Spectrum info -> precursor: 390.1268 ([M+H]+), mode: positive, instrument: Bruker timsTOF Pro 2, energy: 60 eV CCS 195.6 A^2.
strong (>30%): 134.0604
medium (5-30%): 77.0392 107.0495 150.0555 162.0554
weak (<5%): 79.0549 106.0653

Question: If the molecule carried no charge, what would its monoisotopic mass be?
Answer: 389.1187
Question: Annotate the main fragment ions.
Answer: 162.0554 C9H8NO2+; 134.0604 C8H8NO+; 107.0495 C7H7O+
Question: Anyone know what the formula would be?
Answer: C19H17F2N3O4
Question: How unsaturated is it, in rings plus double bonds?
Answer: 12
Question: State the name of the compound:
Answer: N-{[(3,4-difluorophenyl)carbamoyl]methyl}-3-(3-oxo-3,4-dihydro-2H-1,4-benzoxazin-4-yl)propanamide
Question: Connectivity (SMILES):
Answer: O=C(CCN1C(=O)COc2ccccc21)NCC(=O)Nc1ccc(F)c(F)c1
